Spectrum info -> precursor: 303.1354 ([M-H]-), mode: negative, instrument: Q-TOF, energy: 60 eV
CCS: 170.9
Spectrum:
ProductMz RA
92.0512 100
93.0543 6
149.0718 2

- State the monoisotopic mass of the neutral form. 304.1423
- So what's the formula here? C16H20N2O4
- What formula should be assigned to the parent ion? C16H19N2O4-
- Interpreted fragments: 92.0512 C6H6N-
- Key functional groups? carboxylic acid; amide; benzene ring
- Structure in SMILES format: C(C(=O)Nc1ccccc1C(=O)NC)C1(C(=O)O)CCCC1
